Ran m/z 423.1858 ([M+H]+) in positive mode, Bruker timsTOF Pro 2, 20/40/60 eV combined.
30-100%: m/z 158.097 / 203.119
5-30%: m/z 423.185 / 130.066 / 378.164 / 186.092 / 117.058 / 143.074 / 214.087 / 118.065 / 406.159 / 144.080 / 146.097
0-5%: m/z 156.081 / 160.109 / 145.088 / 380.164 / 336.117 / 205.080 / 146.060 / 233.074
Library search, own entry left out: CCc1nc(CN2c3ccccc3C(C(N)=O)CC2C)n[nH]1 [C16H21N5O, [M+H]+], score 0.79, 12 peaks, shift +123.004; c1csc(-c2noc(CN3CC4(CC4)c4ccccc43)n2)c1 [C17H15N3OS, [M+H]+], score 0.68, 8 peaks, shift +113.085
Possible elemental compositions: C23H26N4O2S (+2.1 ppm), C11H26F3N8O4P (+4.4 ppm), C17H24FN8O2P (+9.8 ppm); 166 CHNOPSFCl formulas within 10 ppm
MolecularFormula: C23H26N4O2S
Candidate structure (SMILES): CC1CC(C(N)=O)c2ccccc2N1CC(=O)Nc1sc2c(c1C#N)CCCCC2
